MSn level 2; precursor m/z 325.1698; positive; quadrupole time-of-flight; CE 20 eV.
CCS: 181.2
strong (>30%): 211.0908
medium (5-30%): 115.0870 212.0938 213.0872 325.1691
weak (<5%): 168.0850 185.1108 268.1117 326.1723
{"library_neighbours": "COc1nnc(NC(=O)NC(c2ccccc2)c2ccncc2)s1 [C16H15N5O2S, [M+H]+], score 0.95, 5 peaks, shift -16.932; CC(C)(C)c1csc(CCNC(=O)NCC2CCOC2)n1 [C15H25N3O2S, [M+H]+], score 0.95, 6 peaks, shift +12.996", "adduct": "[M+H]+", "candidate_formulas": "C15H24N4O2S (+1.6 ppm), C22H25Cl (-6.0 ppm), C12H28N4O2S2 (-8.8 ppm); 33 CHNOPSFCl formulas within 10 ppm", "formula": "C15H24N4O2S", "precursor_ion": "C15H25N4O2S+", "fragments": "211.0908 C10H15N2OS+; 168.0850 C9H14NS+; 115.0870 C5H11N2O+", "smiles": "CC(C)(C)c1csc(CCNC(=O)NCC(=O)NC2CC2)n1"}
